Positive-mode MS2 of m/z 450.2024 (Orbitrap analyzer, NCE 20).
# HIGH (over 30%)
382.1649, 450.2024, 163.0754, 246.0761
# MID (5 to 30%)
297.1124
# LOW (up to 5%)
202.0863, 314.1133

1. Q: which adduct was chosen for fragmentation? [M+H]+
2. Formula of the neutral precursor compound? C25H27N3O5
3. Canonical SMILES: CCCOc1ccc(C(O)=C2C(=O)C(=O)N(CCCn3ccnc3)C2c2ccc(C)o2)cc1
